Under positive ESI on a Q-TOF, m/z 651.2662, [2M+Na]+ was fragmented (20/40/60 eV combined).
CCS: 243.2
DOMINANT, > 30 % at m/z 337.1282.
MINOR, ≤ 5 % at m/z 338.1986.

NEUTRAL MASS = 314.1379
FORMULA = C16H18N4O3
